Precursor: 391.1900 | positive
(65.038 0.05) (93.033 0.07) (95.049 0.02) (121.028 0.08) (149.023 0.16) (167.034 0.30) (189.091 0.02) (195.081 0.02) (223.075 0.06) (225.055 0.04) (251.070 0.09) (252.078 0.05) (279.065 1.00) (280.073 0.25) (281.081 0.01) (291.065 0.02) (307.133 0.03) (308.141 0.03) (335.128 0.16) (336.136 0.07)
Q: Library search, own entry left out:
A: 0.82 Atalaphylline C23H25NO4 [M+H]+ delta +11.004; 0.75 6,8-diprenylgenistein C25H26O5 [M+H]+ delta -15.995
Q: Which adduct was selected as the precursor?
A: [M+H]+
Q: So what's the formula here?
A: C25H26O4
Q: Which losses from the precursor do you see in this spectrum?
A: C4H8 (butene) to 335.128
Q: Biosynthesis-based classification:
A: Shikimates and Phenylpropanoids; Flavonoids
Q: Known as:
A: Licoflavone B
Q: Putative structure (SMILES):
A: c12cc(CC=C(C)C)c(O)cc1oc(-c1ccc(O)c(CC=C(C)C)c1)cc2=O
Q: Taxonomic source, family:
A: Fabaceae
Q: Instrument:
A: Orbitrap ID-X
Q: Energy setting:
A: NCE 60
